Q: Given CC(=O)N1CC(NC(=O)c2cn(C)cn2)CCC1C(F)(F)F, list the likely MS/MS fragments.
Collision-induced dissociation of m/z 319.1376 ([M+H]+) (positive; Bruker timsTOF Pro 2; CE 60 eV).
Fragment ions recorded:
	81.045,10
	85.045,3
	108.056,6
	109.040,100
	124.037,4
	132.062,3
	152.068,16
Ion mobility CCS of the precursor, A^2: 165.7
